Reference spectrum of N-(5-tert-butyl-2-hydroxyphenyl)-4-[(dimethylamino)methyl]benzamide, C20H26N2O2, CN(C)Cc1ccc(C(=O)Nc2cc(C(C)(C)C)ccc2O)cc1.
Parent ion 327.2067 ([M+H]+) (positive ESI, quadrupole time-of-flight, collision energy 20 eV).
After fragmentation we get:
m/e | 118.0416 | 119.0492 | 164.1076 | 226.0863 | 264.1390 | 282.1495 | 284.1608 | 327.2077
rel_int | 3 | 6 | 36 | 2 | 16 | 47 | 3 | 100
